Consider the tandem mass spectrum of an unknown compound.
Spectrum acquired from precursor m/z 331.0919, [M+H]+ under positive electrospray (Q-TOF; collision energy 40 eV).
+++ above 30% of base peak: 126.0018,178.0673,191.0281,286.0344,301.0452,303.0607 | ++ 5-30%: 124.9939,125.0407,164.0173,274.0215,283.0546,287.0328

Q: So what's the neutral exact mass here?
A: 330.0838
Q: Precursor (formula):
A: C17H16FN2O2S+
Q: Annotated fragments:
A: 303.0607 C15H12FN2O2S+, 301.0452 C15H10FN2O2S+, 286.0344 C15H9FNO2S+, 283.0546 C15H11N2O2S+, 125.0407 C7H6FO+
Q: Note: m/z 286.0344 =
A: C15H9FNO2S+
Q: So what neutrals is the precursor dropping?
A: C2H4 (ethylene) to 303.0607
Q: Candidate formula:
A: C17H15FN2O2S
Q: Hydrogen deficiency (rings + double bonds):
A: 11
Q: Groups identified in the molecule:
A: benzene ring, thiophene, pyrimidine, aryl fluoride
Q: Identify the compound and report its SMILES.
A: CCOc1ccc(C=C(C)c2nc3sccc3c(=O)[nH]2)cc1F
